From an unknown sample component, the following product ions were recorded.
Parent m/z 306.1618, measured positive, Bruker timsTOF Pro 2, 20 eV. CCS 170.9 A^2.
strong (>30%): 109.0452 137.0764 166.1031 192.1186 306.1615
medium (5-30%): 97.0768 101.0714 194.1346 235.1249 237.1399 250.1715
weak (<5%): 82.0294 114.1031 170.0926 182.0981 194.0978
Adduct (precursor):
[M+H]+
How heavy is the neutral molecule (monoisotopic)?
305.1540
Precursor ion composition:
C16H21FN3O2+
List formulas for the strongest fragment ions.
192.1186 C12H15FN+, 166.1031 C10H13FN+, 109.0452 C7H6F+
Peak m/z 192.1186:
C12H15FN+
Single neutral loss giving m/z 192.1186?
C4H6N2O2
Which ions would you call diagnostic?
109.0452 = fluorobenzyl
Neutral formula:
C16H20FN3O2
Sum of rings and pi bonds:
8
Annotated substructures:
tertiary amine; benzene ring; aryl fluoride
Proposed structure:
Cc1noc(COC2CN(C(C)Cc3ccccc3F)C2)n1
